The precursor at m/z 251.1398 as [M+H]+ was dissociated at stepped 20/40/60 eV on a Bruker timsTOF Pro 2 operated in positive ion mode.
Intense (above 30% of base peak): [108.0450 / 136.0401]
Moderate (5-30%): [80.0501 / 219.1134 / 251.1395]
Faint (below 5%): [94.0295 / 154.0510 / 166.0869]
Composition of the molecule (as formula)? C13H18N2O3. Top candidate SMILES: COCCN(C(=O)c1ncoc1C1CC1)C1CC1. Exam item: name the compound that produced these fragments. N,5-dicyclopropyl-N-(2-methoxyethyl)-1,3-oxazole-4-carboxamide.
